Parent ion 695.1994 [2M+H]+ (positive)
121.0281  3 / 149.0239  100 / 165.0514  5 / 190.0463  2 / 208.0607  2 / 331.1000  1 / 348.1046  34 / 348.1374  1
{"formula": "C18H15F2NO4", "precursor_ion": "C36H31F4N2O8+", "smiles": "O=C(c1ccc2c(c1)OCO2)N1CC(O)CC1c1ccc(F)c(F)c1", "instrument": "Bruker timsTOF Pro 2", "collision_energy": "60 eV", "ccs": "243.6"}
